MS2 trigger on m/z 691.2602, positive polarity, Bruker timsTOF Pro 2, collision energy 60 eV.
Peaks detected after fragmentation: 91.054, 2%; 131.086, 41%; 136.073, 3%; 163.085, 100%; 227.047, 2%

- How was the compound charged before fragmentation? [2M+Na]+
- Uncharged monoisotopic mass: 334.1351
- Empirical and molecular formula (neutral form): C17H22N2O3S
- What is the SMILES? CC(C)Cc1nc(CS(=O)(=O)C2CCCc3ccccc32)no1
